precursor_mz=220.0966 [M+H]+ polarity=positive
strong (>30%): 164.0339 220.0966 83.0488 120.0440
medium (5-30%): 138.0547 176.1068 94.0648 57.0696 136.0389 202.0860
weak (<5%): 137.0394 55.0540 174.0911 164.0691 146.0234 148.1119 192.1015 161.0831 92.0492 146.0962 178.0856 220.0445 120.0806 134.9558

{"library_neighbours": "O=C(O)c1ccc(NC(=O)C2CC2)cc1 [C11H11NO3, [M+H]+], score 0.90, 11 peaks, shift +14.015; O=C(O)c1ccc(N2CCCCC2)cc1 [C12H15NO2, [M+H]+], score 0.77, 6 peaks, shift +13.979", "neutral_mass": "219.0895", "formula": "C12H13NO3", "diagnostic_ions": "57.0696 = butyl cation", "rdbe": "7", "smiles": "CC1CC1C(=O)Nc1ccc(C(=O)O)cc1", "instrument": "Orbitrap ID-X", "collision_energy": "20% (normalized)"}
